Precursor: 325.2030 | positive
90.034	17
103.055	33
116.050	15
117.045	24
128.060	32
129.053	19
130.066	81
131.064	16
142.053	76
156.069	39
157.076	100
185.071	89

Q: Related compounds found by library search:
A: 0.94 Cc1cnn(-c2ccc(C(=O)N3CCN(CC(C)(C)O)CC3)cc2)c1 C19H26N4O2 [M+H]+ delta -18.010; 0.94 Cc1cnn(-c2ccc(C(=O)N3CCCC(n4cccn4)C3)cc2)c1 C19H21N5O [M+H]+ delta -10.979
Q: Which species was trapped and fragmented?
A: [M+H]+
Q: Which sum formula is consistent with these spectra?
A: C19H24N4O
Q: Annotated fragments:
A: 185.071 C11H9N2O+; 157.076 C10H9N2+; 130.066 C9H8N+
Q: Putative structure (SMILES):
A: Cc1cnn(-c2ccc(C(=O)NCC3CCN(C4CC4)C3)cc2)c1
Q: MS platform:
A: Bruker timsTOF Pro 2
Q: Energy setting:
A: 60 eV
Q: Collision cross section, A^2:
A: 185.3
